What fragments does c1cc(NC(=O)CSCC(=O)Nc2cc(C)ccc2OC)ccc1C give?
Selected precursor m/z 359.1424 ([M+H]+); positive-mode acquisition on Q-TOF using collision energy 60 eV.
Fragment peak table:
150.092 13 [C9H12NO+]; 135.068 22 [C8H9NO+]; 134.061 16 [C8H8NO+]; 123.069 7 [C7H9NO+]; 122.061 3 [C7H8NO+]; 120.081 100 [C8H10N+]; 108.081 4 [C7H10N+]; 107.073 5 [C7H9N+]; 106.066 5 [C7H8N+]; 93.070 5 [C7H9+]; 91.055 12 [C7H7+]; 77.039 3 [C6H5+]
Ion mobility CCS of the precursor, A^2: 194.7
